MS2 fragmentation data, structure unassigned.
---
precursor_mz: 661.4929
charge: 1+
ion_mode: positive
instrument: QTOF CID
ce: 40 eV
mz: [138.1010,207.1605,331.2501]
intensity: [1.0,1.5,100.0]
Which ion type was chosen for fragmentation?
[2M+H]+
Composition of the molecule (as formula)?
C19H30N4O
Which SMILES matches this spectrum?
O=C(CCC1CCCC1)N1CCCC1c1nnc2n1CCCCC2
